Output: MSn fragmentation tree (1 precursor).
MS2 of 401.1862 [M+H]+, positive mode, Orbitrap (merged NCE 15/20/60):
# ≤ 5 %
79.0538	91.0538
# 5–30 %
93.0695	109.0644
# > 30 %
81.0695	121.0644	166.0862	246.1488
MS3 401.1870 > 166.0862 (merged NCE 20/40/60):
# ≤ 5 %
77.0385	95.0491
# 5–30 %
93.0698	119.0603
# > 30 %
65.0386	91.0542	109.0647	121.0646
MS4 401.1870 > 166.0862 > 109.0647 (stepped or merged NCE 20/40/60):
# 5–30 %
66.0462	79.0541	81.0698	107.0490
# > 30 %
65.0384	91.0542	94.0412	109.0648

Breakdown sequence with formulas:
C22H26FN2O4+ -(C13H14FNO2)-> C9H12NO2+ -(C2H3NO)-> C7H9O+
Question: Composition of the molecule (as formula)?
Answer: C22H25FN2O4
Question: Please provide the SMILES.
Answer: Cc1cccc(OCC(=O)NC2CCCC(OC(=O)Nc3ccc(F)cc3)C2)c1
